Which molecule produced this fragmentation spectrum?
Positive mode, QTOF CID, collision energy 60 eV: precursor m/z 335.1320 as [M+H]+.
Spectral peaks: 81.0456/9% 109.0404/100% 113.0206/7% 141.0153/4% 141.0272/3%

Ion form [M+H]+; neutral M computed as 335.1320 - 1.0073 = 334.1247.
Elemental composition C16H16F2N4O2 (+1.8 ppm, RDBE 10), picked from 68 formulas within 10 ppm.
Fragments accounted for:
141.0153 C7H3F2O+, loss of C9H14N4O
113.0206 C6H3F2+, loss of C10H14N4O2
Substructures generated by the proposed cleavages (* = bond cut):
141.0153 *C(=O)c1ccc(F)c(F)c1
113.0206 *c1ccc(F)c(F)c1
Identity: 1-(3,4-difluorobenzoyl)-4-(1-methyl-1H-imidazole-4-carbonyl)piperazine, C16H16F2N4O2, structure c1cc(F)c(F)cc1C(=O)N1CCN(C(=O)c2cn(C)cn2)CC1.
